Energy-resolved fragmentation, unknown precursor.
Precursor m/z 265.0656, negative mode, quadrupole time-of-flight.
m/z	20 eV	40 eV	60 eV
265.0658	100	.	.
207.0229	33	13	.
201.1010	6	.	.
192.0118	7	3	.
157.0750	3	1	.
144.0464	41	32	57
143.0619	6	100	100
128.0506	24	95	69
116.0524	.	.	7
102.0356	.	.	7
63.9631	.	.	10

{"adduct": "[M-H]-", "fragments": "207.0229 C9H7N2O2S-; 128.0506 C9H6N-; 63.9631 O2S-", "formula": "C12H14N2O3S", "name": "N-[(2R)-2-hydroxypropyl]isoquinoline-8-sulfonamide", "smiles": "CC(O)CNS(=O)(=O)c1cccc2ccncc12"}
